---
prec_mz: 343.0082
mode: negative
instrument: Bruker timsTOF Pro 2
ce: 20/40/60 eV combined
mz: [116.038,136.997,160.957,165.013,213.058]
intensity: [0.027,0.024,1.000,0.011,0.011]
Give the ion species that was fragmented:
[M-H]-
What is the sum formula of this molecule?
C14H14Cl2N2O2S
Best-matching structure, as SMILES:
Cc1nc(CNC(=O)C(C)Oc2cccc(Cl)c2Cl)cs1
Chemical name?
2-(2,3-dichlorophenoxy)-N-[(2-methyl-1,3-thiazol-4-yl)methyl]propanamide
